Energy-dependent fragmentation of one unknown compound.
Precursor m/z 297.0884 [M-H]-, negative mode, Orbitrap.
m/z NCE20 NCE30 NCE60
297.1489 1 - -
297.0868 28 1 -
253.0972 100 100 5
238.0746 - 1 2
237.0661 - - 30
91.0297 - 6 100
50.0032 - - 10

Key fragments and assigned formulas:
253.0972 C15H13N2O2-, 237.0661 C14H9N2O2-
So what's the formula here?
C16H14N2O4
Compound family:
Organoheterocyclic compounds > Benzopyrans > 1-benzopyrans
Q: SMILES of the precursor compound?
CC(C)c1ccc2oc3nc(N)c(C(=O)O)cc3c(=O)c2c1
Which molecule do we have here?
amlexanox
